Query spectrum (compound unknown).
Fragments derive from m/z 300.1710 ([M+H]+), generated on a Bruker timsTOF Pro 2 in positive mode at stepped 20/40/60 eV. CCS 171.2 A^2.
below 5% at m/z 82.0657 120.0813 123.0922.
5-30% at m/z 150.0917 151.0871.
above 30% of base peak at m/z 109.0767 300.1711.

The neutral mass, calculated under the [M+H]+ assumption, is 300.1710 - 1.0073 = 299.1637 Da.
22 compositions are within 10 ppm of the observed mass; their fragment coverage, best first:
C17H21N3O2 +1.2 ppm, 100%
C14H22FN3O3 -2.7 ppm, 100%
C12H22ClN7 +4.0 ppm, 100%
C10H18FN9O +6.3 ppm, 100%
C10H21N9S -1.1 ppm, 85%
Both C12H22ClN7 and C17H21N3O2 rationalize the MS/MS pattern to the same extent, and the correct formula is C17H21N3O2 (+1.2 ppm, RDBE 9).
Taking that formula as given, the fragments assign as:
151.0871 C8H11N2O+, loss of C9H11NO
150.0917 C9H12NO+, loss of C8H10N2O
109.0767 C6H9N2+, loss of C11H13NO2
Product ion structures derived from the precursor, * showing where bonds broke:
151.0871 *C(=O)CCc1cnn(C)c1C
150.0917 *N1c2ccccc2OCC1C
109.0767 *Cc1cnn(C)c1C
Output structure Cc1c(CCC(=O)N2c3ccccc3OCC2C)cnn1C, formula C17H21N3O2.
